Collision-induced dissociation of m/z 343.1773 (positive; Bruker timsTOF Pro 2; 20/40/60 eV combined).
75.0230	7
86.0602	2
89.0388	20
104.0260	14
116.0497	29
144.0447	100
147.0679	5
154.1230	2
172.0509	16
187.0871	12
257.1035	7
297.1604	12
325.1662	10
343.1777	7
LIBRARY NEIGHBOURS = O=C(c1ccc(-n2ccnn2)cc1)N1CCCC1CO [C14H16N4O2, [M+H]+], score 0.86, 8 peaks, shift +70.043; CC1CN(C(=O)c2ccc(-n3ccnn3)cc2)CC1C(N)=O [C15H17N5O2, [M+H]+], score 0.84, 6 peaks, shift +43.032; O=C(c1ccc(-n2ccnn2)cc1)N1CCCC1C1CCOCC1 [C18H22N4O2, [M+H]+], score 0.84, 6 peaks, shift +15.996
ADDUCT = [M+H]+
FORMULA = C18H22N4O3
GROUPS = amide, alcohol, benzene ring, morpholine
SMILES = O=C(c1ccc(-n2ccnn2)cc1)N1CCOCC1C1CCCC1O
